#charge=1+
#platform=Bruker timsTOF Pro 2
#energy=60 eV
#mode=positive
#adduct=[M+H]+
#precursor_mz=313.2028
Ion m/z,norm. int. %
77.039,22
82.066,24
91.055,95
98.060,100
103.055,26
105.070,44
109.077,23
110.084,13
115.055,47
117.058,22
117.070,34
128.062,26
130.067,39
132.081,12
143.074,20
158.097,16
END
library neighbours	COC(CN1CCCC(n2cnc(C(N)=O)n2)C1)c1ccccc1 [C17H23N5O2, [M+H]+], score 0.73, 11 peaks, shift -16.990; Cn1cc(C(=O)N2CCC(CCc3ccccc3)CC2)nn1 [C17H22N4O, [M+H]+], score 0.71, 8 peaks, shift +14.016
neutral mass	312.1950
formula	C18H24N4O
smiles	c1ccccc1C1CN(C(=O)c2nnn(C)c2C)CCC1(C)C
